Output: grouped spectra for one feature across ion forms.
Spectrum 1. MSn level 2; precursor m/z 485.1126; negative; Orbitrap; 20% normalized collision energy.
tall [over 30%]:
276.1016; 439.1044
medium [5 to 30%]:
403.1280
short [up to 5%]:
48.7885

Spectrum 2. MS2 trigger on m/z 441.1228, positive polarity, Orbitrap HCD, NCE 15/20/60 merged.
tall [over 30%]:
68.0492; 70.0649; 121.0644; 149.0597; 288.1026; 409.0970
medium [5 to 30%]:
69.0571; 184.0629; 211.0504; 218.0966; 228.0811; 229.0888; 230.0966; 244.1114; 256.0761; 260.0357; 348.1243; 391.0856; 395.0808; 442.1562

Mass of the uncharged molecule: 440.1144 from 485.1126 as [M+HCOO]-, 440.1155 from 441.1228 as [M+H]+.
Which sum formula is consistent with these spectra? C23H21ClN2O5
Main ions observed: from the [M+H]+ precursor, 409.0970 C22H18ClN2O4+, 288.1026 C19H14NO2+, 229.0888 C17H11N+, 149.0597 C9H9O2+, 121.0644 C8H9O+
Class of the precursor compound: Alkaloids and derivatives / Harmala alkaloids
Elucidated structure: COC(=O)c1ccc(C2c3[nH]c4ccccc4c3CC(C(=O)OC)N2C(=O)CCl)cc1
Molecule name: RSL3
